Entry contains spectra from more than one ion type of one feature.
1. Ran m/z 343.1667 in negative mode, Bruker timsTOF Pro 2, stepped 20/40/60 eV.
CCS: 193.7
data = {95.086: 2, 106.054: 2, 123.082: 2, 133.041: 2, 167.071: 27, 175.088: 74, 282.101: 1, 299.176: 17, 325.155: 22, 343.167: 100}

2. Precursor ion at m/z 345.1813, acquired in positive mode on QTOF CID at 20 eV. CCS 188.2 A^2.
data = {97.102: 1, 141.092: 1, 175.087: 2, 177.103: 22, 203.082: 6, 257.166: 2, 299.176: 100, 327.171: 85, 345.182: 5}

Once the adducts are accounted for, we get 344.1740 from 343.1667 as [M-H]-; 344.1740 from 345.1813 as [M+H]+.
Formula: C19H24N2O4
Fragments: from the [M+H]+ precursor, 327.171 C19H23N2O3+; 299.176 C18H23N2O2+; 203.082 C11H11N2O2+; 177.103 C10H13N2O+
Smiles: O=C(CC1(C(=O)O)CCCCC1)Nc1ccc(N2CCCC2=O)cc1
